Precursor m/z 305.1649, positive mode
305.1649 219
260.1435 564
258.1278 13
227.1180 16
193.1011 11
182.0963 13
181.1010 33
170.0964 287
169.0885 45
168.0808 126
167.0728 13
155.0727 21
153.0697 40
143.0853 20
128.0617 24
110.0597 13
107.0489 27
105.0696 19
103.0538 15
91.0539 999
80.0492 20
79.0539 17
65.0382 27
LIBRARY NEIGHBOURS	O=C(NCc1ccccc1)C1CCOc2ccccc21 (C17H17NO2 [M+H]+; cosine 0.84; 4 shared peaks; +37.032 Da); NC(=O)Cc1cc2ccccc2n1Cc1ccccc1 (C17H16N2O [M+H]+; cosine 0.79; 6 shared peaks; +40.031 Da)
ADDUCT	[M+H]+
NEUTRAL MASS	304.1576
CANDIDATE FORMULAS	C20H20N2O (+0.2 ppm), C12H22ClFN6 (-0.7 ppm), C17H21FN2O2 (-3.6 ppm), C15H20F4N2 (+4.5 ppm); 11 CHNOPSFCl formulas within 5 ppm
FORMULA	C20H20N2O
GROUPS	amide, benzene ring
SMILES	O=C(NCc1ccccc1)C(Cc1ccccc1)n1cccc1
INSTRUMENT	Orbitrap ID-X
COLLISION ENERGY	stepped or merged NCE 20/30/60
